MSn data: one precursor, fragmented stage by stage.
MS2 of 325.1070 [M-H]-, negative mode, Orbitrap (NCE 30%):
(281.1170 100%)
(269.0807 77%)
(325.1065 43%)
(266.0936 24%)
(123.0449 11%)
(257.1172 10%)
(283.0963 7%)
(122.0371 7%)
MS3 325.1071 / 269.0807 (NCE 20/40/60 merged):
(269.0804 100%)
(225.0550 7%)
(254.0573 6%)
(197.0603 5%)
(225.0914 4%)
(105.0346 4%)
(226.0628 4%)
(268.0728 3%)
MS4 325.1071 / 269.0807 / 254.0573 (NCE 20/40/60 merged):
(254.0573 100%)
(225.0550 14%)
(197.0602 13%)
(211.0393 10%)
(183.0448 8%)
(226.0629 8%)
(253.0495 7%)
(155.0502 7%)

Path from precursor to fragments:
C19H17O5-, minus C3H4O gives C16H13O4-, minus CH3 gives C15H10O4-
Formula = C19H18O5
Np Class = Polyketides > Aromatic polyketides
Name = Unguinol
Smiles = CC=C(C)c1cc(O)c(C)c2c1Oc1cc(O)cc(C)c1C(=O)O2
